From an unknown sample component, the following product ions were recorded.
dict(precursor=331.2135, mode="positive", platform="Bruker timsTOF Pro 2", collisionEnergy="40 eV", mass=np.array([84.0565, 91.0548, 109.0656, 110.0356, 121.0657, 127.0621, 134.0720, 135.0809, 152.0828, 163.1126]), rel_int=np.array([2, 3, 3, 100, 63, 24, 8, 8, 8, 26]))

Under [M+H]+, neutral M equals 331.2135 - 1.0073 = 330.2062 Da.
Candidates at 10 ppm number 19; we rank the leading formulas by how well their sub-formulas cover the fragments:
C15H27FN4O3 -1.5 ppm, 100%
C18H26N4O2 +2.0 ppm, 100%
C16H31N2O3P -3.0 ppm, 100%
C11H23FN10O +6.6 ppm, 100%
C15H30N4O2S -8.2 ppm, 97%
Tie-break: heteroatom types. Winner C18H26N4O2 (+2.0 ppm, RDBE 8); runner-up C15H27FN4O3 needs more element kinds.
The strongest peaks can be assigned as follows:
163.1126 C11H15O+, loss of C7H12N4O
152.0828 C7H10N3O+, loss of C11H17NO
134.0720 C7H8N3+, loss of C11H19NO2
127.0621 C4H7N4O+, loss of C14H20O
121.0657 C8H9O+, loss of C10H18N4O; methoxybenzyl
110.0356 C4H4N3O+, loss of C14H23NO
91.0548 C7H7+, loss of C11H20N4O2; benzyl/tropylium
Pieces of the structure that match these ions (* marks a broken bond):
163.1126 *C(C)(C)Cc1ccc(OC)cc1
152.0828 *C(=O)c1cnn(C(C)C)c1N
127.0621 *NC(=O)c1cnn(*)c1N
121.0657 *Cc1ccc(OC)cc1
Verdict: CC(C)n1ncc(C(=O)NC(C)(C)Cc2ccc(OC)cc2)c1N (formula C18H26N4O2).
